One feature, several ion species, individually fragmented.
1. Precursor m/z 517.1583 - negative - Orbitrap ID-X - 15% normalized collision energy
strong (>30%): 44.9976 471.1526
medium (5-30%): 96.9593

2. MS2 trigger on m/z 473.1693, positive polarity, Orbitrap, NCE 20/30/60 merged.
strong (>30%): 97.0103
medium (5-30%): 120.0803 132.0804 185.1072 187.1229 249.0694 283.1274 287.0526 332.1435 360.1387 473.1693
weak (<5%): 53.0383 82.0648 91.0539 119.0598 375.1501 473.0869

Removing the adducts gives 472.1601 from 517.1583 as [M+HCOO]-; 472.1620 from 473.1693 as [M+H]+.
Question: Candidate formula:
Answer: C23H28N4O3S2
Question: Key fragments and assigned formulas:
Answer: from the [M+H]+ precursor, 360.1387 C18H22N3O3S+; 249.0694 C12H13N2O2S+; 187.1229 C12H15N2+; 185.1072 C12H13N2+; 97.0103 C5H5S+
Question: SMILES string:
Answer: Cc1ccc(-n2nc(C)c(S(=O)(=O)N3CCC(C(=O)NCc4cccs4)CC3)c2C)cc1
